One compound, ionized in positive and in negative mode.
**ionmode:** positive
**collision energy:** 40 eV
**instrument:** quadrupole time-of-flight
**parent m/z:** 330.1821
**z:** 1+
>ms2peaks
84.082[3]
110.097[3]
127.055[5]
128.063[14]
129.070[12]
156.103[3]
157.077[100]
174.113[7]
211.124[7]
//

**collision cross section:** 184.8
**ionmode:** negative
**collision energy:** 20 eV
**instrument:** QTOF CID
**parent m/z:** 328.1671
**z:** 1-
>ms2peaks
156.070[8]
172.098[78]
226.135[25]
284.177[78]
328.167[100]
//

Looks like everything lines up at 329.1748 from 330.1821 as [M+H]+, 329.1744 from 328.1671 as [M-H]- neutral.
1. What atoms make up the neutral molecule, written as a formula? C18H23N3O3
2. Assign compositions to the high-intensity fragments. from the [M+H]+ precursor, 211.124 C14H15N2+; 174.113 C8H16NO3+; 157.077 C10H9N2+; 156.103 C8H14NO2+
3. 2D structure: CC1(C)CN(Cc2cc(-c3ccccc3)n[nH]2)CC(CC(=O)O)O1
